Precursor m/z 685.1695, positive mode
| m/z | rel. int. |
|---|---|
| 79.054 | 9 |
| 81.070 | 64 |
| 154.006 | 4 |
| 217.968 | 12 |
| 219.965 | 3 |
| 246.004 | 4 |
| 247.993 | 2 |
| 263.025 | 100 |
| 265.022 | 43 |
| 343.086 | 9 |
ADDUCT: [2M+H]+
FORMULA: C15H19ClN2O3S
SMILES: CN(C)S(=O)(=O)c1cc(C(=O)NC2(C)CC=CC2)ccc1Cl
INSTRUMENT: Bruker timsTOF Pro 2
COLLISION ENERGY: 60 eV
CCS: 246.6
